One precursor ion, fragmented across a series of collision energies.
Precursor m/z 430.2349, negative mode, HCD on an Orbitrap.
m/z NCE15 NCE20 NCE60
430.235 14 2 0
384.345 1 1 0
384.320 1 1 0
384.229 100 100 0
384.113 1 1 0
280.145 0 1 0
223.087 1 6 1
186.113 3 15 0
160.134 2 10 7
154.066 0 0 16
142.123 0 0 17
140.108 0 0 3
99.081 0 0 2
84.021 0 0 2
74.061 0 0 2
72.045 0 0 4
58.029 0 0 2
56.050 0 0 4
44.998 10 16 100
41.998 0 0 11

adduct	[M+HCOO]-
fragments	384.229 C22H30N3O3-; 186.113 C9H16NO3-; 160.134 C8H18NO2-; 154.066 C11H8N-; 142.123 C8H16NO-; 41.998 CNO-
formula	C22H31N3O3
smiles	CC(NC(=O)NC(CO)CC(O)C(C)(C)C)c1ccc(-c2ccncc2)cc1
